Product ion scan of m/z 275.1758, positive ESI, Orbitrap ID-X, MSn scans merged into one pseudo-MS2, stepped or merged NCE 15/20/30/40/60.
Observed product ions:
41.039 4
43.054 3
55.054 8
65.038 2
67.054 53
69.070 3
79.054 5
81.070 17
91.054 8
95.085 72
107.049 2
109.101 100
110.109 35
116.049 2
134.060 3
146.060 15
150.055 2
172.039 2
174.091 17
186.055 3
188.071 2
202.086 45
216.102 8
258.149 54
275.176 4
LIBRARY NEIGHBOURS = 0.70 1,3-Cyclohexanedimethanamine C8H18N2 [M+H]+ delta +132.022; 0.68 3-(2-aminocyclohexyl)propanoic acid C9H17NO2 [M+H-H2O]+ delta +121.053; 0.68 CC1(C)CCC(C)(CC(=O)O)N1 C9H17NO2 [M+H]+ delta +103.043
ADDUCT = [M+H]+
FORMULA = C16H22N2O2
NEUTRAL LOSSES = H3N (ammonia) to 258.149
SMILES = N#Cc1ccc(OC2C(C)(C)C(N)C2(C)C)cc1OC
